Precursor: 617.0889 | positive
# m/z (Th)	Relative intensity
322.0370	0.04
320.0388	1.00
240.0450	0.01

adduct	[2M+Na]+
neutral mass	297.0493
formula	C13H15NO3S2
precursor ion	C26H30N2NaO6S4+
fragments	320.0388 C13H15NNaO3S2+
groups	sulfone, phenol, benzene ring, thiazole
smiles	CC(C)(c1nc(-c2ccc(O)cc2)cs1)S(C)(=O)=O
instrument	Bruker timsTOF Pro 2
collision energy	20 eV
ccs	220.6
